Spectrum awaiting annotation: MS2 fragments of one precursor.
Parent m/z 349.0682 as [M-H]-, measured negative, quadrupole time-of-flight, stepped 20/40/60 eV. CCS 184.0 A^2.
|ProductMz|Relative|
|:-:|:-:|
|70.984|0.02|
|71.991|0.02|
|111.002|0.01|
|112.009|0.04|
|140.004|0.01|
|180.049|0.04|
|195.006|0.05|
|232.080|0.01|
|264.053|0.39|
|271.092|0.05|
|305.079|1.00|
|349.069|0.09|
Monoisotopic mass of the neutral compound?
350.0759
Parent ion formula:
C16H17N2O3S2-
Fragment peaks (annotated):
305.079 C15H17N2OS2-, 180.049 C9H10NOS-
Fragment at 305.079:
C15H17N2OS2-
Which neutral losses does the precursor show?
CO2 (carbon dioxide) to 305.079
What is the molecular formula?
C16H18N2O3S2
DBE:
9
Functional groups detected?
carboxylic acid, amide, thiophene, thiazole
Compound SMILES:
O=C(O)c1csc(CNC(=O)C2(c3cccs3)CCCCC2)n1
